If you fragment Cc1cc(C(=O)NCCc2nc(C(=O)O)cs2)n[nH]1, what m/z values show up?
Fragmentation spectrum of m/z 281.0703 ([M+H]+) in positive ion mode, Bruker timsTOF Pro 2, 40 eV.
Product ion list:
- strong, > 30 %: 109.040; 138.001
- medium, 5–30 %: 110.006; 156.012
- weak, ≤ 5 %: 112.022; 234.034
CCS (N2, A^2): 161.4
